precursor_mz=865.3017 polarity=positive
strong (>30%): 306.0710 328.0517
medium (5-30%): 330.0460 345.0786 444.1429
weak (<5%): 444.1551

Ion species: [2M+Na]+
Formula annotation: C22H23N5O2S
Assigned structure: CC(C)(C)NC(=O)NC(=O)CSc1nnc(-c2ccccc2)c(-c2ccccc2)n1
Assigned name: 3-tert-butyl-1-{2-[(5,6-diphenyl-1,2,4-triazin-3-yl)sulfanyl]acetyl}urea
Which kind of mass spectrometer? Bruker timsTOF Pro 2
Collision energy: 60 eV
Collision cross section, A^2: 285.1
